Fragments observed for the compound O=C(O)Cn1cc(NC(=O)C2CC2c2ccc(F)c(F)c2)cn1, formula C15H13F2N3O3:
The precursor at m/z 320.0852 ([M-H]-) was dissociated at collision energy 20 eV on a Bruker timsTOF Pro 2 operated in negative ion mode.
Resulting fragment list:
(153.0523, 26) = C9H7F2-; (179.0315, 12) = C10H5F2O-; (180.0387, 11); (256.0886, 65) = C14H11FN3O-; (276.0946, 100) = C14H12F2N3O-; (320.0845, 31) = C15H12F2N3O3-
CCS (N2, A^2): 180.3
